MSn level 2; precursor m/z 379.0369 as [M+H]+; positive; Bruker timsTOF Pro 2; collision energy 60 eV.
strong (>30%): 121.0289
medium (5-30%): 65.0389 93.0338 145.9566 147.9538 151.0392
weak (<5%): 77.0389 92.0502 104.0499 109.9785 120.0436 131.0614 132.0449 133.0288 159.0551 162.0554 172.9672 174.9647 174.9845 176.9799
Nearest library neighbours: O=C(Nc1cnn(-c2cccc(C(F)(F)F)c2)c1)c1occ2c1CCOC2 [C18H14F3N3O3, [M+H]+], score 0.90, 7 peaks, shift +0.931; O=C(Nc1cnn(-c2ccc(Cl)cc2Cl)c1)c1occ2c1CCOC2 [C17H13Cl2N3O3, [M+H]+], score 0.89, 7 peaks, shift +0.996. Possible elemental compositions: C19H7FN2O6 (+2.1 ppm), C16H12Cl2N4O3 (+2.6 ppm), C16H11FN2O6S (-6.8 ppm), C20H12ClN2O2P (-7.6 ppm); 206 CHNOPSFCl formulas within 10 ppm. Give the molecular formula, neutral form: C16H12Cl2N4O3. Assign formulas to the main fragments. 151.0392 C8H7O3+; 121.0289 C7H5O2+; 93.0338 C6H5O+. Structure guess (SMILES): O=C(Nc1cnn(-c2ncc(Cl)cc2Cl)c1)c1occ2c1CCOC2. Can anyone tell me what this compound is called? N-[1-(3,5-dichloropyridin-2-yl)-1H-pyrazol-4-yl]-4H,6H,7H-furo[3,4-c]pyran-1-carboxamide.
